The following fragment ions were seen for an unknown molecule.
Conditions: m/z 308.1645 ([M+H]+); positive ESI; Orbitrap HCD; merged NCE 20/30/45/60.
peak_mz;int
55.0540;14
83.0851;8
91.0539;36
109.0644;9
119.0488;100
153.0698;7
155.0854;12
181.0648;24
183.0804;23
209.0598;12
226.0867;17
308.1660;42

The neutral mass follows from [M+H]+ as 308.1645 - 1.0073 = 307.1572 Da.
Candidates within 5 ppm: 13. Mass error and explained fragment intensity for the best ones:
C20H21NO2 0.0 ppm, 100%
C10H19F2N7O2 +1.3 ppm, 62%
C17H22FNO3 -3.7 ppm, 68%
C20H21NO2 accounts for the largest share of fragment intensity and is selected (0.0 ppm, RDBE 11).
Top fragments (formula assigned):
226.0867 C14H12NO2+, loss of C6H10
183.0804 C13H11O+, loss of C7H11NO
181.0648 C13H9O+, loss of C7H13NO
155.0854 C12H11+, loss of C8H11NO2
55.0540 C4H7+, loss of C16H15NO2
Confirmed: O=C(Cc1coc2ccc3ccccc3c12)NC1CCCCC1 (C20H21NO2).
